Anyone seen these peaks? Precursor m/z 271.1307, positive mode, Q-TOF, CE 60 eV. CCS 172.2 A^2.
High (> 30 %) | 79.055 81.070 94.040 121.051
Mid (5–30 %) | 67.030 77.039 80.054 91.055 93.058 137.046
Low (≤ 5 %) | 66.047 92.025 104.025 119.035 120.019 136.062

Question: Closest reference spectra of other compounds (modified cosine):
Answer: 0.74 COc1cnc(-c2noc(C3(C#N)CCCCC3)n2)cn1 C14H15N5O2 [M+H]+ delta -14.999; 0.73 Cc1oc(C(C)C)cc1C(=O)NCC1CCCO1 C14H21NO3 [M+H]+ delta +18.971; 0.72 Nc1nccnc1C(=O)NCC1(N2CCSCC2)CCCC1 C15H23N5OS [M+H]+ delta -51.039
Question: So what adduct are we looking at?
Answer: [M+H]+
Question: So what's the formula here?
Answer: C13H14N6O
Question: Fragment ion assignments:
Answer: 94.040 C4H4N3+; 81.070 C6H9+; 79.055 C6H7+
Question: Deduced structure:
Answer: n1oc(C2(C#N)CCCCC2)nc1-c1nccc(N)n1
Question: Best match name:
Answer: 1-[3-(4-aminopyrimidin-2-yl)-1,2,4-oxadiazol-5-yl]cyclohexane-1-carbonitrile
